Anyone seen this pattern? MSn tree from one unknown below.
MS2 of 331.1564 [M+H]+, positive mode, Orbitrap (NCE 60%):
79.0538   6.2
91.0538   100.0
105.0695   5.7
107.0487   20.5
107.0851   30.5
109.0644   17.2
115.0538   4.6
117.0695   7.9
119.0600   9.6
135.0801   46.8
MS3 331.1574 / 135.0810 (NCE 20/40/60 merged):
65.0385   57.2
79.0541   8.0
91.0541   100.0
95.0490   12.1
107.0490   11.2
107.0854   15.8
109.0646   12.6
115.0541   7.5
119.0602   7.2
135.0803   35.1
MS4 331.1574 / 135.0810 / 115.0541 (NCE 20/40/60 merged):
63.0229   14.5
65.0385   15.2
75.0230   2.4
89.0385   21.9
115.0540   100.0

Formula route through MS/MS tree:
C19H24ClN2O+, minus C10H13ClN2 gives C9H11O+, minus H4O gives C9H7+
formula	C19H23ClN2O
smiles	CCOc1ccccc1CN1CCN(c2ccc(Cl)cc2)CC1
